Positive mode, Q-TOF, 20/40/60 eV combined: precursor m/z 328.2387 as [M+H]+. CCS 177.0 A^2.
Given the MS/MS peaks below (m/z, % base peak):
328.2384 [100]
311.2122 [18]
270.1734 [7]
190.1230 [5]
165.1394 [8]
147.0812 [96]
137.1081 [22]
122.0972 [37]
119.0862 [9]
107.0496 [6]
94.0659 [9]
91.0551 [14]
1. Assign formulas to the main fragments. 147.0812 C10H11O+; 137.1081 C8H13N2+; 122.0972 C8H12N+
2. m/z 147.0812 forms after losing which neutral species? C10H19N3
3. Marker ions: 107.0496 = hydroxybenzyl; 91.0551 = benzyl/tropylium
4. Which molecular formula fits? C20H29N3O
5. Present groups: primary amine, tertiary amine, benzene ring, piperazine, pyrrolidine
6. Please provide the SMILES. NC1CC2(C1)C1CCCN1CCN2CCc1ccc2c(c1)CCO2
